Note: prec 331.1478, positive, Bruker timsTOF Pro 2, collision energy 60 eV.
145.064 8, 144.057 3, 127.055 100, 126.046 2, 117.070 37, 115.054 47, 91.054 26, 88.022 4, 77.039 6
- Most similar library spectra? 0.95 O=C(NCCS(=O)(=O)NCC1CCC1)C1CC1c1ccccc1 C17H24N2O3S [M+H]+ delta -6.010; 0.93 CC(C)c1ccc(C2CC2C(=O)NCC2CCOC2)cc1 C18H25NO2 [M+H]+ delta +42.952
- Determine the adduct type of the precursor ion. [M+H]+
- Exact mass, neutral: 330.1402
- Candidate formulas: C18H19F5 (-0.5 ppm), C18H22N2O2S (+1.0 ppm), C13H23ClN6S (+3.6 ppm), C11H27N2O5PS (+8.2 ppm), C8H17F3N8O3 (+8.9 ppm); 58 CHNOPSFCl formulas within 10 ppm
- So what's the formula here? C18H22N2O2S
- Fragment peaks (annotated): 145.064 C10H9O+, 127.055 C10H7+, 117.070 C9H9+, 115.054 C9H7+, 91.054 C7H7+
- Molecular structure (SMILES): O=C(NCC1CC1)C1CSCN1C(=O)C1CC1c1ccccc1
